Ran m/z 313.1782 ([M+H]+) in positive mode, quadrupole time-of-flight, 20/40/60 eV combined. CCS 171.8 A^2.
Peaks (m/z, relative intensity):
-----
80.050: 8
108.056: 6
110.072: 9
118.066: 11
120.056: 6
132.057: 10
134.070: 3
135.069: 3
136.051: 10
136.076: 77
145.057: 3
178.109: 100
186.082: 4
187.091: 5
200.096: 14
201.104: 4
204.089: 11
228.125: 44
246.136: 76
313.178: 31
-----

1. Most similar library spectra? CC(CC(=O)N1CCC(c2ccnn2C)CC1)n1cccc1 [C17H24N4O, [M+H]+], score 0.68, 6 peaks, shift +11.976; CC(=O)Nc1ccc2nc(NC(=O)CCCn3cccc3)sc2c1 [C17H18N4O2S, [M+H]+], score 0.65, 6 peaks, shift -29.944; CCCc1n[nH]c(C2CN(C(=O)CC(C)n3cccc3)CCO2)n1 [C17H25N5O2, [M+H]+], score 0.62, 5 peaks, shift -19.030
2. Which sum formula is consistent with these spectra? C16H20N6O
3. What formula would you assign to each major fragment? 246.136 C12H16N5O+, 178.109 C8H12N5+, 136.076 C8H10NO+
4. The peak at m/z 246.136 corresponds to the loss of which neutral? C4H5N
5. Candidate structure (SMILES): Cn1cc(NC(=O)CCCn2cccc2)c(-c2cnn(C)c2)n1
6. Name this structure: N-{1,1'-dimethyl-1H,1'H-[3,4'-bipyrazol]-4-yl}-4-(1H-pyrrol-1-yl)butanamide
